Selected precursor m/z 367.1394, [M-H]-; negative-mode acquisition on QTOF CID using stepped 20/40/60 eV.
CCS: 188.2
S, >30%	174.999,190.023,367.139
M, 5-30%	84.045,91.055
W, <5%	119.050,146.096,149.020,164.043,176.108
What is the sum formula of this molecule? C17H19F3N4O2
Structure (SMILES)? Cn1cc(NC(=O)N2CCOC(Cc3ccccc3)C2)c(C(F)(F)F)n1
What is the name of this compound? 2-benzyl-N-[1-methyl-3-(trifluoromethyl)-1H-pyrazol-4-yl]morpholine-4-carboxamide
